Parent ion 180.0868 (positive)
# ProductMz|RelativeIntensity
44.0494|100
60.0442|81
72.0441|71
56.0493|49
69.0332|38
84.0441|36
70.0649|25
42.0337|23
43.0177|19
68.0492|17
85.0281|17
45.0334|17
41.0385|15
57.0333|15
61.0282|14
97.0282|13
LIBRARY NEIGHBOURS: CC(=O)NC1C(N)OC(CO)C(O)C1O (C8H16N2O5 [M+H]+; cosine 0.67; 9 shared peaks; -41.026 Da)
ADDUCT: [M+H]+
CANDIDATE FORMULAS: C6H13NO5 (+0.8 ppm), C7H17NS2 (-4.0 ppm)
FORMULA: C6H13NO5
FRAGMENTS: 72.0441 C3H6NO+; 60.0442 C2H6NO+; 44.0494 C2H6N+
NP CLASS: Carbohydrates; Aminosugars and aminoglycosides
SMILES: NC(C=O)C(O)C(O)C(O)CO
REPORTED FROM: Escherichia coli
INSTRUMENT: Orbitrap ID-X
COLLISION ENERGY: NCE 60
